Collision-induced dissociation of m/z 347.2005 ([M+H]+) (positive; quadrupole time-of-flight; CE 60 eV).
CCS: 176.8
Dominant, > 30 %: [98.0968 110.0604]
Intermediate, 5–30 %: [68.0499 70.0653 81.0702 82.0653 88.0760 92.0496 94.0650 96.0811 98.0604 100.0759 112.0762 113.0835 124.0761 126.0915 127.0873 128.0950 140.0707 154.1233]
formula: C16H30N2O4S
smiles: CCC1CN(C(=O)CS(=O)(=O)CC(C)C)CC1N1CCOCC1
